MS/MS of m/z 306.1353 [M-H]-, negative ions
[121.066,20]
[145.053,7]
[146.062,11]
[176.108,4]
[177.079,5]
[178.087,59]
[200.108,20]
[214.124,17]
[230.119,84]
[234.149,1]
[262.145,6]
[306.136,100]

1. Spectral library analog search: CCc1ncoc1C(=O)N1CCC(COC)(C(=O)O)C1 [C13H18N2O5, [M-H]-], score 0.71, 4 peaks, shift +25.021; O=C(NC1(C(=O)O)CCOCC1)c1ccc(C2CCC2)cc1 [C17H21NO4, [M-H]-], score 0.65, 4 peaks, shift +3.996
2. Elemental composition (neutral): C16H21NO5
3. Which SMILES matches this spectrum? O(C)Cc1cccc(C(=O)N(CC(=O)O)C2CCOCC2)c1
4. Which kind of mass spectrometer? Bruker timsTOF Pro 2
5. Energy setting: 20 eV
6. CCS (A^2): 174.9
